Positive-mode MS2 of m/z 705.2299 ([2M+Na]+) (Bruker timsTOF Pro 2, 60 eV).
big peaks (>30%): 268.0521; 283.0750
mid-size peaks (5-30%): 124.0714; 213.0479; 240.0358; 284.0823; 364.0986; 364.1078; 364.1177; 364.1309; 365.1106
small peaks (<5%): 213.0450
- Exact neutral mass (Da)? 341.1198
- Calculated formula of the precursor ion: C36H38N6NaO4S2+
- Fragment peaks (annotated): 268.0521 C12H11N3NaOS+; 213.0479 C12H9N2S+
- Determine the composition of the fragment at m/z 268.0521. C12H11N3NaOS+
- Which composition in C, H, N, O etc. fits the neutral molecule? C18H19N3O2S
- Calculate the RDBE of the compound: 11
- What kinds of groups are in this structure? amide, tertiary amine, benzene ring, furan, thiazole
- Structure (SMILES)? Cc1nc(NC(=O)CN(C)Cc2ccco2)sc1-c1ccccc1
